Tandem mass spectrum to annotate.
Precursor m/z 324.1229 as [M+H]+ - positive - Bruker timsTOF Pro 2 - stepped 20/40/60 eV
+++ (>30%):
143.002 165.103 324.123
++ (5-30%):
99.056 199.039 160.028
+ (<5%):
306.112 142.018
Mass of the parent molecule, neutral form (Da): 323.1149. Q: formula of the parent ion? C14H19ClN5O2+. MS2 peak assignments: 160.028 C5H7ClN3O+; 143.002 C5H4ClN2O+; 99.056 C4H7N2O+. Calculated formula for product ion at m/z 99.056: C4H7N2O+. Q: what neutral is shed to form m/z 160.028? C9H12N2O. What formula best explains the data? C14H18ClN5O2. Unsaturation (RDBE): 8. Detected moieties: amide, pyrazole, aryl chloride. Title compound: 4-chloro-1-methyl-N-[(1S,3R)-3-[(5-methyl-1,3,4-oxadiazol-2-yl)methyl]cyclopentyl]-1H-pyrazole-3-carboxamide. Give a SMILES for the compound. Cc1nnc(CC2CCC(NC(=O)c3nn(C)cc3Cl)C2)o1.
